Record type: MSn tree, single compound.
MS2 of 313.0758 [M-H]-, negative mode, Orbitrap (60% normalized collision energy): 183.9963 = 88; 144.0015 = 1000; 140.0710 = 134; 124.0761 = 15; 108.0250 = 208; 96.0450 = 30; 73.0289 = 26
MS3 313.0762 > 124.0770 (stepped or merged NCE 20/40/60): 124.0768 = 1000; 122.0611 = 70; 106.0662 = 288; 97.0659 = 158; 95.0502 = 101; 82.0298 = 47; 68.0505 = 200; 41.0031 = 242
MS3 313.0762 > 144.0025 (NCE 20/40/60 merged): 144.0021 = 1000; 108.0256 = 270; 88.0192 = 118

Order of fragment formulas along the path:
C14H15ClFN2O3- -(C7H5ClFNO2)-> C7H10NO-
C14H15ClFN2O3- -(C8H11NO3)-> C6H4ClFN-
{"formula": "C14H16ClFN2O3", "smiles": "CC1(C(=O)O)CCCN1CC(=O)Nc1ccc(F)cc1Cl"}
